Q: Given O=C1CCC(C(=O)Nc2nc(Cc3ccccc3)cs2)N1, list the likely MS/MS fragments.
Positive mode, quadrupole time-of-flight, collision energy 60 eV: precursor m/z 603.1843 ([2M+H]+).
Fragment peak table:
abundant, above 30% of base peak at m/z 191.0635 [C10H11N2S+], 257.0744 [C14H13N2OS+].
less abundant, 5-30% at m/z 179.0262 [C8H7N2OS+].
